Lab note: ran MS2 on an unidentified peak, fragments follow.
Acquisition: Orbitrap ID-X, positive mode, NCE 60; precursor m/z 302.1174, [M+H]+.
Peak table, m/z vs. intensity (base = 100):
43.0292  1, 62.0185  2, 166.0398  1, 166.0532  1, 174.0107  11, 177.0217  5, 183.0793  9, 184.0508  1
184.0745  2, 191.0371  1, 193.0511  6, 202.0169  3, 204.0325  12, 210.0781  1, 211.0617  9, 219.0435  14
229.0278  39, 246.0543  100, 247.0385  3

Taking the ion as [M+H]+, the neutral mass is 302.1174 - 1.0073 = 301.1101 Da.
Tolerance 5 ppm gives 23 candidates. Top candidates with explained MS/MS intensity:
C10H13F2N7O2 +0.8 ppm, 95%
C12H19N3O4S +1.6 ppm, 80%
C15H16ClN5 +2.3 ppm, 94%
C15H15F4NO +3.8 ppm, 81%
Equal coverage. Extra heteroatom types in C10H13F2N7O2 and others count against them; C15H16ClN5 stands (+2.3 ppm, RDBE 10).
Product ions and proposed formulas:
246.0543 C11H9ClN5+, loss of butene (C4H8)
229.0278 C11H6ClN4+, loss of C4H11N
193.0511 C11H5N4+, loss of C4H12ClN
Verdict: CC(C)(C)n1nc(-c2ccc(Cl)cc2)c2c(N)ncnc21 (formula C15H16ClN5).
